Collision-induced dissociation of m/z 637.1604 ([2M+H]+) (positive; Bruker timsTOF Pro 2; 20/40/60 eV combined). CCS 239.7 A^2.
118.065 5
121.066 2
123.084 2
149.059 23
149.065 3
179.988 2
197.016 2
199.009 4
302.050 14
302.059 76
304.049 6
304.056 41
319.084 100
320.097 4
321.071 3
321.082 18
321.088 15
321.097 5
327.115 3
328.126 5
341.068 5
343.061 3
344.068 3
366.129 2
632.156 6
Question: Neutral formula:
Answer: C16H15ClN2O3
Question: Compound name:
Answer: N-(3-carbamoyl-4-chlorophenyl)-3-methoxy-4-methylbenzamide
Question: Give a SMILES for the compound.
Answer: c1cc(Cl)c(C(N)=O)cc1NC(=O)c1ccc(C)c(OC)c1
